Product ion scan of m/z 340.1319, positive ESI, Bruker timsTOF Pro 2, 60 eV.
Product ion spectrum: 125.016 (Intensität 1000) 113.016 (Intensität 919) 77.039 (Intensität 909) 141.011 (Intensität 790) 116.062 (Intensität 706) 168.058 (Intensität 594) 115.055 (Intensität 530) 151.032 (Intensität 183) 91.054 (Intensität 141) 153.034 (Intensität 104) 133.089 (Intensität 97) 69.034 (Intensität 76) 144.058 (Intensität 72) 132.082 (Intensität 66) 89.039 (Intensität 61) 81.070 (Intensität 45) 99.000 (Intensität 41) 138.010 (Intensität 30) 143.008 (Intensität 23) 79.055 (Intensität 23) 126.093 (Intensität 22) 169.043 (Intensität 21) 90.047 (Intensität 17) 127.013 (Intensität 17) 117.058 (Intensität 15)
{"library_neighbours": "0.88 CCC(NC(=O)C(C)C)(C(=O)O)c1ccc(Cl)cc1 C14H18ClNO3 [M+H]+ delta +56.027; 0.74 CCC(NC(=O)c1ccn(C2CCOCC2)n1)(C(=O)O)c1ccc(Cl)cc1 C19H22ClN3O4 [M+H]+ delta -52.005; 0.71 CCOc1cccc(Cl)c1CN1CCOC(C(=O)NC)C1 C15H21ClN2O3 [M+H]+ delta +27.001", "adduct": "[M+H]+", "neutral_mass": "339.1237", "candidate_formulas": "C16H14FN7O (+0.7 ppm), C17H22ClNO4 (+2.6 ppm), C16H22NO5P (+3.1 ppm), C21H16F3N (+3.4 ppm); 60 CHNOPSFCl formulas within 10 ppm", "formula": "C17H22ClNO4", "precursor_ion": "C17H23ClNO4+", "diagnostic_ions": "125.016 = chlorobenzyl, 77.039 = phenyl", "groups": "carboxylic acid, amide, benzene ring, aryl chloride", "smiles": "CCC1OCCC1C(=O)NC(CC)(C(=O)O)c1ccc(Cl)cc1"}
